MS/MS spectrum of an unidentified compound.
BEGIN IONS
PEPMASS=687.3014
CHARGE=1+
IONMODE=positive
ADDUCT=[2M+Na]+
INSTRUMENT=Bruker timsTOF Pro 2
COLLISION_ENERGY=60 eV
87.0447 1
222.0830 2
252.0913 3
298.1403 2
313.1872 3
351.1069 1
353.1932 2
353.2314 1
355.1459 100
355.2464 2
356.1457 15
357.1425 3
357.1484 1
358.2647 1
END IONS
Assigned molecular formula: C18H24N2O2S
Which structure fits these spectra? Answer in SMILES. Cc1cc(SC2CCCCC2)ccc1NC(=O)C1CCC(=O)N1
